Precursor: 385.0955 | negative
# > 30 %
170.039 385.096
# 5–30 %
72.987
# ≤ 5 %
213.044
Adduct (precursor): [M-H]-
Predicted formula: C16H17F3N4O2S
Major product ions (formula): 170.039 C6H8N3OS-
Substructures: urea; benzene ring; trifluoromethyl
Predicted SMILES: O=C(NCCc1ccc(C(F)(F)F)cc1)Nc1nnc(C2CCCO2)s1
Instrument: Bruker timsTOF Pro 2
Collision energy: stepped 20/40/60 eV
Collision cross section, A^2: 195.5
